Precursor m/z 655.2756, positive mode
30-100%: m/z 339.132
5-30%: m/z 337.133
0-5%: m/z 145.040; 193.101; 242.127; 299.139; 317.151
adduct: [2M+Na]+
formula: C17H20N2O4
fragments: 339.132 C17H20N2NaO4+
rdbe: 9
smiles: n1oc(C)c(CC(C)C(=O)NCc2cccc(C(=O)O)c2)c1C
instrument: Bruker timsTOF Pro 2
collision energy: 20/40/60 eV combined
ccs: 239.9
